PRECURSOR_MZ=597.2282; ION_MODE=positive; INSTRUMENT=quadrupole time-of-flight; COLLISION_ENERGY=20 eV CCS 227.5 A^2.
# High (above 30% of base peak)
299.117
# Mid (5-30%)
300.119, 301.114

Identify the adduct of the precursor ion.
[2M+H]+
Neutral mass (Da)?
298.1100
What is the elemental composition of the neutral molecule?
C12H18N4O3S
